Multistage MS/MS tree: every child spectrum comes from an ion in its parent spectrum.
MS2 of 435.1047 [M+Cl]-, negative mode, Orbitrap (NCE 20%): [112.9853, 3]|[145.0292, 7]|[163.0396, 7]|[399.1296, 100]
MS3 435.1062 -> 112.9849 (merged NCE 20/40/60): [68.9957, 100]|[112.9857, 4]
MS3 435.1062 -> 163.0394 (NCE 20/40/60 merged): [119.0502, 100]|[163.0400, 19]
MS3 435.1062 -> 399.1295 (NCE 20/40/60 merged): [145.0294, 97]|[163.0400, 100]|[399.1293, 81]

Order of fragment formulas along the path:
C18H24ClO10- -(C9H17ClO7)-> C9H7O3-
C18H24ClO10- -(ClH)-> C18H23O10-
1. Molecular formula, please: C18H24O10
2. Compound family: Lipids and lipid-like molecules / Glycerolipids
3. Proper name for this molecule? Regaloside H
4. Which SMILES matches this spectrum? O=C(C=Cc1ccc(O)cc1)OC(CO)COC1OC(CO)C(O)C(O)C1O
